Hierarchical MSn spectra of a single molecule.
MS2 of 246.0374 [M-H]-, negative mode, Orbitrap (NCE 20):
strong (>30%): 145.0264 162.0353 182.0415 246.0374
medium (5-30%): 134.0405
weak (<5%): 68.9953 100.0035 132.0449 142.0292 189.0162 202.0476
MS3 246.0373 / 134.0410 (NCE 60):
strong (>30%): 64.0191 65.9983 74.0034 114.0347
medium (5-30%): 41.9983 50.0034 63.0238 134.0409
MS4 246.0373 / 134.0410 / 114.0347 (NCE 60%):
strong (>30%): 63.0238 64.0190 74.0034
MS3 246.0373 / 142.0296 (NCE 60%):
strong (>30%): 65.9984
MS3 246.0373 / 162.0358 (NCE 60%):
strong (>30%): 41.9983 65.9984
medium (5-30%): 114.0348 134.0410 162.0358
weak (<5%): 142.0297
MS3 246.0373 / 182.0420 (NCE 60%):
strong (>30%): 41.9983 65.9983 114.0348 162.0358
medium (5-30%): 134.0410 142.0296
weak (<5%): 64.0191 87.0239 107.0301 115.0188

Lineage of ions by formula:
C10H7F3NO3-, minus CH3F3O2 gives C9H4NO-
C10H7F3NO3-, minus CH2F2O2 gives C9H5FNO-
C10H7F3NO3-, minus CHFO2 gives C9H6F2NO-
Q: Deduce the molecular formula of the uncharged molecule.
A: C10H8F3NO3
Q: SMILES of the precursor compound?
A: O=C(O)CNC(=O)c1ccccc1C(F)(F)F
Q: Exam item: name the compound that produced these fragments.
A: 2-{[2-(trifluoromethyl)phenyl]formamido}acetic acid
